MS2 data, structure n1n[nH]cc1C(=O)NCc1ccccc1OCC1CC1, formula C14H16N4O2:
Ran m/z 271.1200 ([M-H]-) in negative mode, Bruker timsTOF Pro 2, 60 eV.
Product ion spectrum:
65.9992 : 47 | 68.0269 : 5 | 93.0372 : 43 | 95.0125 : 11 | 96.0207 : 7 | 118.0295 : 100 | 120.0453 : 9 | 159.0558 : 17
